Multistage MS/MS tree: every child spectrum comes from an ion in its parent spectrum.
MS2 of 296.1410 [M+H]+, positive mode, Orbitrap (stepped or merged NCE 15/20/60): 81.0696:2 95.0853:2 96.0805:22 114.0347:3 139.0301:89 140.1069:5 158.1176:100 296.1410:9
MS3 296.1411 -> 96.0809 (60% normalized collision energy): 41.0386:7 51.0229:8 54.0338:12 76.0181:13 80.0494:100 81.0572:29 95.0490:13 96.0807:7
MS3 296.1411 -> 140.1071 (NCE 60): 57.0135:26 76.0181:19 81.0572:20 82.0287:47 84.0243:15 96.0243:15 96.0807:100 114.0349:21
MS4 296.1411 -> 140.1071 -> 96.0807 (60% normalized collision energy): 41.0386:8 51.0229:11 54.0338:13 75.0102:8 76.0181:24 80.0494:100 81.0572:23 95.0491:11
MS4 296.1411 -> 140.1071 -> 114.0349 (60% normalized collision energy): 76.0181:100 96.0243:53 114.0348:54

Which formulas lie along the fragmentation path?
C14H19FN3O3+ -(C8H9FN2O3)-> C6H10N+
C14H19FN3O3+ -(C6H5FN2O2)-> C8H14NO+ -(C2H4O)-> C6H10N+
1. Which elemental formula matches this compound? C14H18FN3O3
2. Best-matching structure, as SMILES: O=C(O)CCC1CCCN(C(=O)Nc2cncc(F)c2)C1
